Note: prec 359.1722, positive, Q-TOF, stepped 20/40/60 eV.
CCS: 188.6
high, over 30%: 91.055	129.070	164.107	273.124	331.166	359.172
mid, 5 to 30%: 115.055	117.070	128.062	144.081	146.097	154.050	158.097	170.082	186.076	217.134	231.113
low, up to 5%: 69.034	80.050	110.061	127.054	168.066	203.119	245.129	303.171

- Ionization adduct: [M+H]+
- Neutral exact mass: 358.1641
- Formula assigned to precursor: C18H23N4O4+
- Label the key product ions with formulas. 164.107 C10H14NO+, 158.097 C11H12N+, 146.097 C10H12N+, 129.070 C10H9+, 128.062 C10H8+, 117.070 C9H9+, 115.055 C9H7+, 91.055 C7H7+
- Peak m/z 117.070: C9H9+
- The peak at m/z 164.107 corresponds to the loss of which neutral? C8H9N3O3
- Candidate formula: C18H22N4O4
- Degrees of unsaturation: 10
- Contained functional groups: amide, alcohol, methoxy, benzene ring
- Putative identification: (1-{1-[(3R,4S)-4-methoxyoxolan-3-yl]-1H-1,2,3-triazole-4-carbonyl}-3-phenylazetidin-3-yl)methanol
- Annotation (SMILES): COC1COCC1n1cc(C(=O)N2CC(CO)(c3ccccc3)C2)nn1
